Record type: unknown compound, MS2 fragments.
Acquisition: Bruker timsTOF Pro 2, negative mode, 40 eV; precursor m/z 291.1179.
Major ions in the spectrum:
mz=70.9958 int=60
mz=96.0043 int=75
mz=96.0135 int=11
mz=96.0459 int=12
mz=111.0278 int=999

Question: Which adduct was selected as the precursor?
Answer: [M-H]-
Question: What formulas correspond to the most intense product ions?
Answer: 111.0278 C6H7S-, 96.0043 C5H4S-
Question: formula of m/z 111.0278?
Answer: C6H7S-
Question: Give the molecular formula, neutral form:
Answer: C15H20N2O2S
Question: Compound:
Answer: N-[1-(3,5-dimethyl-1,2-oxazol-4-yl)propyl]-4,5-dimethylthiophene-2-carboxamide
Question: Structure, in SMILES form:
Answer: CCC(NC(=O)c1cc(C)c(C)s1)c1c(C)noc1C
